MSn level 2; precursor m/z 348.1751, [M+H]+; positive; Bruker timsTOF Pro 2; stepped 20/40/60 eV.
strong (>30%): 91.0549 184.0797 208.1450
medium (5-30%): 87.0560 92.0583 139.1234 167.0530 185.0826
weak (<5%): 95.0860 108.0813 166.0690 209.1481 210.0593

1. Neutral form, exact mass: 347.1667
2. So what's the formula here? C18H25N3O2S
3. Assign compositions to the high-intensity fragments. 208.1450 C11H18N3O+; 184.0797 C9H14NOS+; 91.0549 C7H7+
4. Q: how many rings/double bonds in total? 8
5. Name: 1-[(4-cyanocyclohexyl)methyl]-3-(2-phenylmethanesulfinylethyl)urea
6. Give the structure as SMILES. C1(C#N)CCC(CNC(=O)NCCS(=O)Cc2ccccc2)CC1
